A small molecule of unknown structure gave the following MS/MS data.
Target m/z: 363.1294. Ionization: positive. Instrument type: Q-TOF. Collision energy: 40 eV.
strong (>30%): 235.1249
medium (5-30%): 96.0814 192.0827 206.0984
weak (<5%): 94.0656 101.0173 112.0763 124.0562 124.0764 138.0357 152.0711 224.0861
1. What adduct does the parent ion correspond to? [M+H]+
2. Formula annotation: C17H19FN4O2S
3. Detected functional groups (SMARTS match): amide; tertiary amine; benzene ring; piperidine; thiazole; aryl fluoride
4. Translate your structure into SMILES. O=C(CN1CCC(C(=O)Nc2ccc(F)cc2)CC1)Nc1nccs1
5. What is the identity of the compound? N-(4-fluorophenyl)-1-{[(1,3-thiazol-2-yl)carbamoyl]methyl}piperidine-4-carboxamide
